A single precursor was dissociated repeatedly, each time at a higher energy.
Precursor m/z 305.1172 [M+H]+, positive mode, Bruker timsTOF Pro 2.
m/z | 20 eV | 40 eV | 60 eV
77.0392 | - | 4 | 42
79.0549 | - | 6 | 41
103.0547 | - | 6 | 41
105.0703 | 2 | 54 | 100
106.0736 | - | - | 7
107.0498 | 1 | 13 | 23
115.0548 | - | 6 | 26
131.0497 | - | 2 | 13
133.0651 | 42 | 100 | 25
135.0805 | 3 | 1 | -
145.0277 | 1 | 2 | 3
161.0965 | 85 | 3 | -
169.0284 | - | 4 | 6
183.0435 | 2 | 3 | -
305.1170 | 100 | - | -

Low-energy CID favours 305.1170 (C15H18ClN4O+), whereas high-energy CID favours 105.0703 (C8H9+).
Question: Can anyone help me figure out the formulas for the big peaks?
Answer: 161.0965 C11H13O+, 133.0651 C9H9O+, 131.0497 C9H7O+, 115.0548 C9H7+, 107.0498 C7H7O+, 105.0703 C8H9+, 103.0547 C8H7+, 79.0549 C6H7+
Question: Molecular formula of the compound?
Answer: C15H17ClN4O
Question: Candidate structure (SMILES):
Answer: CCOc1ccc(C2CC2Nc2ncnc(N)c2Cl)cc1
